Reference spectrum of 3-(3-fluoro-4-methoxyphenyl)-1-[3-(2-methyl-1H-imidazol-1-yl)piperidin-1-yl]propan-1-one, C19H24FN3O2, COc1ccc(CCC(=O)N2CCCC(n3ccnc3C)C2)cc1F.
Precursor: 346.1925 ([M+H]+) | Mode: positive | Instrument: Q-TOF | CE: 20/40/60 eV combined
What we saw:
83.0613 3 C4H7N2+
84.0815 100 C5H10N+
139.0558 24 C8H8FO+
264.1400 33 C15H19FNO2+
346.1935 82 C19H25FN3O2+
